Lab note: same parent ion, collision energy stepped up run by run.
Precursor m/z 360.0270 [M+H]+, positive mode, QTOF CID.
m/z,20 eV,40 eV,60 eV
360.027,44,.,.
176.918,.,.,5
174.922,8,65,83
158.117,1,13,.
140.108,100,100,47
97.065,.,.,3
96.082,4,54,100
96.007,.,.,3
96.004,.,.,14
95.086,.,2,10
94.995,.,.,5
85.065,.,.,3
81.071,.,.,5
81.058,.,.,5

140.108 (C8H14NO+) dominates at low energy and 96.082 (C6H10N+) at high energy.
1. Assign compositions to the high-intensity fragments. 174.922 C5H4BrS+, 158.117 C8H16NO2+, 140.108 C8H14NO+, 96.082 C6H10N+, 96.004 C5H4S+
2. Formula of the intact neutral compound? C14H18BrNO3S
3. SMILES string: O=C(O)CCC1CCCN(C(=O)Cc2ccc(Br)s2)C1
